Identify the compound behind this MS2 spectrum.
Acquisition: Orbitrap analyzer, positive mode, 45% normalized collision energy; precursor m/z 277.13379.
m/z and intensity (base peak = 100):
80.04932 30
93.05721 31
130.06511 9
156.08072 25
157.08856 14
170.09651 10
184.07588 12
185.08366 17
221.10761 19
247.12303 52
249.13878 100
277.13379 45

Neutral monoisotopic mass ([M+H]+): 277.13379 - 1.0073 = 276.1265 Da
Note: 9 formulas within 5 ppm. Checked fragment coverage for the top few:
C10H18ClFN6 -0.1 ppm, 44%
C18H16N2O +0.9 ppm, 100%
C10H17F5N2O +1.5 ppm, 54%
C8H14F2N8O +2.4 ppm, 94%
C15H17FN2O2 -3.2 ppm, 46%
Fragment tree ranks C18H16N2O first (+0.9 ppm, RDBE 12).
Product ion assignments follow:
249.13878 C17H17N2+, loss of carbon monoxide (CO)
247.12303 C17H15N2+, loss of formaldehyde (CH2O)
221.10761 C15H13N2+, loss of C3H4O
185.08366 C12H11NO+, loss of C6H6N
184.07588 C12H10NO+, loss of C6H7N
170.09651 C12H12N+, loss of C6H5NO
157.08856 C11H11N+, loss of C7H6NO
156.08072 C11H10N+, loss of C7H7NO
80.04932 C5H6N+, loss of C13H11NO
Fragmentation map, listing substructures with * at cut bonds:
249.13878 *C(=Cc1ccncc1)CCCC(*)=Cc1ccncc1
247.12303 *C(=Cc1ccncc1)CCCC(*)=Cc1ccncc1
This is SC66 (C18H16N2O): O=C1C(=Cc2ccncc2)CCCC1=Cc1ccncc1
